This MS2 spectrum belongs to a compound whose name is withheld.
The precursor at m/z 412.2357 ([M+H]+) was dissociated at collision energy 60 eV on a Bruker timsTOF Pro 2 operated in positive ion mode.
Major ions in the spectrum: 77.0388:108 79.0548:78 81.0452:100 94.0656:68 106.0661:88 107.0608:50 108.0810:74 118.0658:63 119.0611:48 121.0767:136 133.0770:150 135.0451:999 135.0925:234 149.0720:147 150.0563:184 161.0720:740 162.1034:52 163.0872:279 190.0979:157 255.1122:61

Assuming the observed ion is [M+H]+, M is 412.2357 - 1.0073 = 411.2284 Da.
Within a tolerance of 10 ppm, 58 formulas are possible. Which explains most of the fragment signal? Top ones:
C19H30FN5O4 +0.6 ppm, 98%
C20H34N3O4P -0.7 ppm, 98%
C22H29N5O3 +3.4 ppm, 100%
Tie-break: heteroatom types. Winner C22H29N5O3 (+3.4 ppm, RDBE 11); runner-up C19H30FN5O4 needs more element kinds.
Fragment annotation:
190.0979 C10H12N3O+, loss of C12H18N2O2
163.0872 C9H11N2O+, loss of C13H19N3O2
161.0720 C9H9N2O+, loss of C13H21N3O2
150.0563 C8H8NO2+, loss of C14H22N4O
149.0720 C8H9N2O+, loss of C14H21N3O2
135.0925 C8H11N2+, loss of C14H19N3O3
135.0451 C8H7O2+, loss of C14H23N5O
133.0770 C8H9N2+, loss of C14H21N3O3
121.0767 C7H9N2+, loss of C15H21N3O3
In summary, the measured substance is CN1CCN(C(=O)c2cnn3c2CC(CNCc2cccc4c2OCO4)CC3)CC1, of composition C22H29N5O3.
